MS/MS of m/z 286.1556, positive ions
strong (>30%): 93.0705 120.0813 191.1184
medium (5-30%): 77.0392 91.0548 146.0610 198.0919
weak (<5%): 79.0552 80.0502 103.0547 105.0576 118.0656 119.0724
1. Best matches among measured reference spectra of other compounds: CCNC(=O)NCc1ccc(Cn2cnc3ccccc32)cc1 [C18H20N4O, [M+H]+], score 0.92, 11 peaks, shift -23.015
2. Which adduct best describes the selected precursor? [M+H]+
3. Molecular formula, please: C16H19N3O2
4. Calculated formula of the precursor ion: C16H20N3O2+
5. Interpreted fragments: 198.0919 C13H12NO+; 191.1184 C11H15N2O+; 146.0610 C9H8NO+; 120.0813 C8H10N+; 103.0547 C8H7+; 93.0705 C7H9+; 91.0548 C7H7+; 77.0392 C6H5+
6. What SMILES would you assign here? CCNC(=O)NCc1ccc(Cn2ccccc2=O)cc1
7. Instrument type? Bruker timsTOF Pro 2
8. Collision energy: stepped 20/40/60 eV
9. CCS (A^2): 162.1
